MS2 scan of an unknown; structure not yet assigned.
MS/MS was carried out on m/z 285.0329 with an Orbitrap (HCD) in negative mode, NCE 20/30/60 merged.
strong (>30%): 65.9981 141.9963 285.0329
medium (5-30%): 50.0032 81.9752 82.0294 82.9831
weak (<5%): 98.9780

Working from [M-H]-: M = 285.0329 + 1.0073 = 286.0402 Da.
Mass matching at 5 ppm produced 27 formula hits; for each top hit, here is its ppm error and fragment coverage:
C8H11N6O2PS 0.0 ppm, 100%
C9H11ClN6OS -0.6 ppm, 100%
C9H10F4N2O2S +0.9 ppm, 100%
C14H10N2O3S -3.6 ppm, 100%
C8H15ClN2O5S +4.0 ppm, 100%
Candidate C14H10N2O3S preferred (-3.6 ppm, RDBE 11); candidates such as C8H11N6O2PS achieve the same coverage only with more heteroatom kinds.
With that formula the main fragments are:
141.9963 C5H4NO2S-, loss of C9H5NO
82.9831 C3HNS-, loss of C11H8NO3
81.9752 C3NS-, loss of C11H9NO3
Suggested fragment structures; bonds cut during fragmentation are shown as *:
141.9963 *c1nc(C(=O)OC)cs1
82.9831 *c1csc(*)n1
81.9752 *c1csc(*)n1
So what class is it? Indoles and derivatives / Indolecarboxylic acids and derivatives
The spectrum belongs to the C14H10N2O3S compound COC(=O)c1csc(C(=O)c2c[nH]c3ccccc23)n1.
